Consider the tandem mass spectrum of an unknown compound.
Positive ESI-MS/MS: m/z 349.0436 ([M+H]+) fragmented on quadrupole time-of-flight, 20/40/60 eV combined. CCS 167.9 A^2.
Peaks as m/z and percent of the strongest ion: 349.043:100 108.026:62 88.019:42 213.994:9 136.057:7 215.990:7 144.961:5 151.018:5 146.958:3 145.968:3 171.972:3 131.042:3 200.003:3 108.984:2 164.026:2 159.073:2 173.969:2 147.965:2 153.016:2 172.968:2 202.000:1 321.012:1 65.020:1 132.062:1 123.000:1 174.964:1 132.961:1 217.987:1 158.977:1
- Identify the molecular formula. C13H12Cl2F2N4O
- Substructure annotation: amide, benzene ring, aryl chloride
- Structural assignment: CCN(CC(F)F)C(=O)c1cnnn1-c1cccc(Cl)c1Cl
